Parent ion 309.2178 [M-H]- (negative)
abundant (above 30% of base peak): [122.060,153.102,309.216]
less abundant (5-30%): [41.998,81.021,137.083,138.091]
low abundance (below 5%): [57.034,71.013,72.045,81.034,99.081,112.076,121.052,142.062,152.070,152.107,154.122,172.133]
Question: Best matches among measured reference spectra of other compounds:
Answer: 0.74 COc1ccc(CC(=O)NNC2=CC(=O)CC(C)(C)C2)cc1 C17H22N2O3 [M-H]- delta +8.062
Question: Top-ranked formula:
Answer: C17H30N2O3
Question: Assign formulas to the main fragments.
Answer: 153.102 C8H13N2O-; 152.070 C8H10NO2-; 138.091 C8H12NO-; 137.083 C8H11NO-; 122.060 C7H8NO-; 81.021 C4H3NO-; 41.998 CNO-
Question: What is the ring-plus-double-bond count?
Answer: 4
Question: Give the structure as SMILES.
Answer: CCCCCC(O)CCC(=O)NNC1=CC(=O)CC(C)(C)C1
Question: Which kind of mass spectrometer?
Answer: Orbitrap ID-X
Question: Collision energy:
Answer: NCE 20/45/60 merged
